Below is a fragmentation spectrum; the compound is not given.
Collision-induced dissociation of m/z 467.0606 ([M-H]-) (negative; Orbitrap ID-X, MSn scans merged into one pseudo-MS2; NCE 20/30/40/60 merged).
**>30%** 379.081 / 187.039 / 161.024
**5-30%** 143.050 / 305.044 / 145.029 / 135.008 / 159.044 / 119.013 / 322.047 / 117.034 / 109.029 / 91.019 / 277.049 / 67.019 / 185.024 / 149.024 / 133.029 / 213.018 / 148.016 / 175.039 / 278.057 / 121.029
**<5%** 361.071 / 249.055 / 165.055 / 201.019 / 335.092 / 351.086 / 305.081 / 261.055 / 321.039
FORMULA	C23H16O11
NAME	cromolyn
SMILES	O=C(O)c1cc(=O)c2c(OCC(O)COc3cccc4oc(C(=O)O)cc(=O)c34)cccc2o1
